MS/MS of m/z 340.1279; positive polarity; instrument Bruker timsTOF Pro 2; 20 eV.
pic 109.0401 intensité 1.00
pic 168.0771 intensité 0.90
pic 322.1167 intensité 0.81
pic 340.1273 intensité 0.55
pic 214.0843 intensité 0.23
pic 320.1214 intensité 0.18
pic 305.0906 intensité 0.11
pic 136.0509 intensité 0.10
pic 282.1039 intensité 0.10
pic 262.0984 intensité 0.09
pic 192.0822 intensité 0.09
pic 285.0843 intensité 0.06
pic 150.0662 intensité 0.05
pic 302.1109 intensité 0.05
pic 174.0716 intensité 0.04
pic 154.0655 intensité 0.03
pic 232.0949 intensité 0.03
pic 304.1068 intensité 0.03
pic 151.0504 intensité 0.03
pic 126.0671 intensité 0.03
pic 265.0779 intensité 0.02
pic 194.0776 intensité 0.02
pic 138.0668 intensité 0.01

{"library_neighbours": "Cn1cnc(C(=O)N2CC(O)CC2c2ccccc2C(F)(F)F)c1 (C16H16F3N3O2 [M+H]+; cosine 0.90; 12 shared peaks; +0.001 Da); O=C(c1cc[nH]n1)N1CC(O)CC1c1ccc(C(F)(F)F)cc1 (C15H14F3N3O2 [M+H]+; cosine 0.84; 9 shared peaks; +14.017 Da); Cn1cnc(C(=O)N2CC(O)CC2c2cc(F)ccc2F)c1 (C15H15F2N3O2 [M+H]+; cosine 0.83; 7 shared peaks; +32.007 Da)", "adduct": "[M+H]+", "neutral_mass": "339.1195", "formula": "C16H16F3N3O2", "neutral_losses": "H2O (water) to 322.1167, FH (hydrogen fluoride) to 320.1214", "smiles": "Cc1cc(C(=O)N2CC(O)CC2c2ccccc2C(F)(F)F)[nH]n1", "name": "1-(3-methyl-1H-pyrazole-5-carbonyl)-5-[2-(trifluoromethyl)phenyl]pyrrolidin-3-ol"}
